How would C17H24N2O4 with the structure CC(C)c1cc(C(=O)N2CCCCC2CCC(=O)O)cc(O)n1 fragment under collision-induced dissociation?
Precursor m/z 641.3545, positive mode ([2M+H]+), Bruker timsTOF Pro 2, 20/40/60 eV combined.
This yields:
MZ:
321.1821 164.0718 303.1716 136.0756
INTENSITY:
100 17 4 3
Collision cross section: 245.7
